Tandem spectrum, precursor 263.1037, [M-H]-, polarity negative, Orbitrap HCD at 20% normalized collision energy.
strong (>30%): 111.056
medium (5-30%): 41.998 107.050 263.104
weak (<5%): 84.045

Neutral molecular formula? C13H16N2O4. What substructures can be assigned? carboxylic acid; carbamate; benzene ring. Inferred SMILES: O=C(O)C1CCCN(C(=O)OCc2ccccc2)N1.
